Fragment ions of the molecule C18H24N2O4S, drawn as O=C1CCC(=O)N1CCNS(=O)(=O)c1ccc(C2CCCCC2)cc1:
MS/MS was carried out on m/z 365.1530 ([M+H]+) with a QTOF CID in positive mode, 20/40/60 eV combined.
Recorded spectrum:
125.072	100
91.055	39
365.154	38
159.117	35
187.124	29
223.079	28
207.084	15
117.070	11
